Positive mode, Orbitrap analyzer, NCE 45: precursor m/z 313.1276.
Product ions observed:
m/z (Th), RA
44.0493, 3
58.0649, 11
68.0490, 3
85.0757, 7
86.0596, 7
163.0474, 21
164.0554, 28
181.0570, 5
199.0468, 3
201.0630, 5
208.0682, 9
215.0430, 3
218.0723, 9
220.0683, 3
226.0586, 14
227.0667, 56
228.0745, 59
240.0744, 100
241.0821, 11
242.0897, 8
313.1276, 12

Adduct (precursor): [M+H]+
Top-ranked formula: C14H15F3N4O
Report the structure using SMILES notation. CCNC(=O)CN(C)c1nc(C(F)(F)F)nc2ccccc12
